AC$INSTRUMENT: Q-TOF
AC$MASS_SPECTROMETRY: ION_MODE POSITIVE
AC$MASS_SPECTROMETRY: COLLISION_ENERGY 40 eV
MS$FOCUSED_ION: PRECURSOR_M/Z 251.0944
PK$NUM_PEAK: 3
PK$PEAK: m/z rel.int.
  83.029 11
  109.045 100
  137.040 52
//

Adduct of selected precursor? [M+H]+. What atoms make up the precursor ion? C11H12FN4O2+. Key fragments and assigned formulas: 137.040 C8H6FO+, 109.045 C7H6F+. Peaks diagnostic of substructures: 109.045 = fluorobenzyl. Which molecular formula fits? C11H11FN4O2. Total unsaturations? 8. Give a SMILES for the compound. COc1nc(NC(=O)c2cc(C)cc(F)c2)n[nH]1.
